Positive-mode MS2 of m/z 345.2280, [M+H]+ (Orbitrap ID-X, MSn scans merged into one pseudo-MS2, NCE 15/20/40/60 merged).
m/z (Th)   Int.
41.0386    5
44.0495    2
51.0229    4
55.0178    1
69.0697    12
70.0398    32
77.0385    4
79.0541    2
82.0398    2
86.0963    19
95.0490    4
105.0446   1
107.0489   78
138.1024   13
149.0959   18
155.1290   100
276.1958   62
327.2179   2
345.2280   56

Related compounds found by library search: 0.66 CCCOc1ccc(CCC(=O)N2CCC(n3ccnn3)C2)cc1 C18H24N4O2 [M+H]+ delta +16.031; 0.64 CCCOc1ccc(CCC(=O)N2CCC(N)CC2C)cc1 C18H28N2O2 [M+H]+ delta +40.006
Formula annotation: C19H28N4O2
Moieties: amide; benzene ring
Deduced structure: CCCOc1ccc(CCC(=O)NC(Cn2nccn2)C(C)C)cc1
